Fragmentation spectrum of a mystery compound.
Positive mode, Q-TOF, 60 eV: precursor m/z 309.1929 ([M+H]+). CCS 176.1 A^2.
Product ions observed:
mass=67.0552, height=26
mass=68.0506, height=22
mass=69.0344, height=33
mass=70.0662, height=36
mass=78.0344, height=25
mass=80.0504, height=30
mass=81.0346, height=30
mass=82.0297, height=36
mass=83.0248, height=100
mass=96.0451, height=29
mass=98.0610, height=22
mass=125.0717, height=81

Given [M+H]+, one obtains M = 309.1929 - 1.0073 = 308.1856 Da.
Only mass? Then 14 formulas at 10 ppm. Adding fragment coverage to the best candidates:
C15H24N4O3 +2.5 ppm, 100%
C13H21FN8 -5.5 ppm, 47%
C9H25N8O2P +5.9 ppm, 95%
C10H22F2N8O -9.2 ppm, 95%
Best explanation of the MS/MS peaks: C15H24N4O3 (+2.5 ppm, RDBE 6).
Peak-by-peak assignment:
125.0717 C6H9N2O+, loss of C9H16N2O2
83.0248 C3H3N2O+, loss of C12H22N2O2
82.0297 C4H4NO+, loss of C11H21N3O2
81.0346 C5H5O+, loss of C10H20N4O2
80.0504 C5H6N+, loss of C10H19N3O3
70.0662 C4H8N+, loss of C11H17N3O3; pyrrolinium (proline/pyrrolidine immonium)
69.0344 C4H5O+, loss of C11H20N4O2
Suggested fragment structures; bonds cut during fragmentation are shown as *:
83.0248 *c1nc(C)no1
81.0346 *OC1CCCC1*
80.0504 *NC1CCCC1*
70.0662 *C1CCN(*)C1
It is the C15H24N4O3 compound drawn as CCOC1CCCC1NC(=O)N1CCC(c2nc(C)no2)C1.
